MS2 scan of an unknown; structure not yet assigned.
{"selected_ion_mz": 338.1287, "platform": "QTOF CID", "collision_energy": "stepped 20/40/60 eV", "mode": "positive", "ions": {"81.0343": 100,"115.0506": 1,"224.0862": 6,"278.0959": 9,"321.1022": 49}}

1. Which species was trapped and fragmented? [M+H]+
2. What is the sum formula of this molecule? C14H19N5O3S
3. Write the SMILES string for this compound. CC(C)c1nnc(SCCC(=O)NC(N)=O)n1Cc1ccco1
